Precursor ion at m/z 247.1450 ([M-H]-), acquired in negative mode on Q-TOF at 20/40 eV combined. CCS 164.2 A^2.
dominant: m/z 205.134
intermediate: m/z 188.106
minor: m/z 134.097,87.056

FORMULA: C14H20N2O2
FRAGMENTS: 205.134 C12H17N2O-; 188.106 C12H14NO-; 134.097 C9H12N-
NEUTRAL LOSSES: C2H2O (ketene) to 205.134
SMILES: CC(=O)NC(C)C(=O)NCCCc1ccccc1
